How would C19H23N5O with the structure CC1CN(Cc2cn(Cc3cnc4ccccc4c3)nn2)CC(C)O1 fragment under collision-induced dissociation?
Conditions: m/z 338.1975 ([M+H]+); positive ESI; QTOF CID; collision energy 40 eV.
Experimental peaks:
142.0659 999
195.0924 166
115.0551 156
128.1079 137
194.0847 85
168.0802 60
167.0739 49
83.0614 29
116.0542 25
82.0537 24
155.0624 22
